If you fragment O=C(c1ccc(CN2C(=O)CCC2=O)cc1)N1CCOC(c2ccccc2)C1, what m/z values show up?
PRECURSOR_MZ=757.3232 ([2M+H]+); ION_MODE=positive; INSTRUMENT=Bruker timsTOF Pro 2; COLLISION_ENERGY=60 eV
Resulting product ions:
mz_values: [118.0636, 193.0982, 193.1026, 216.0653, 260.0912, 379.1645]
intensity_values: [4, 4, 5, 100, 18, 37]
CCS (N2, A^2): 268.2
